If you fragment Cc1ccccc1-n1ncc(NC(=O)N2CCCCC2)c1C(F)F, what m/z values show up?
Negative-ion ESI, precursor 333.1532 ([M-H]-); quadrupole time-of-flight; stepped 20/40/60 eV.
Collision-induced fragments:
strong (over 30%): 293.140 [C17H17N4O-] 333.153 [C17H19F2N4O-]. medium (5 to 30%): 154.054 [C10H6N2-] 258.142 266.129 [C16H16N3O-]. weak (up to 5%): 169.065 232.087 238.098 [C14H12N3O-] 265.144 [C16H17N4-] 285.149 [C16H18FN4-] 285.157.
CCS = 203.1
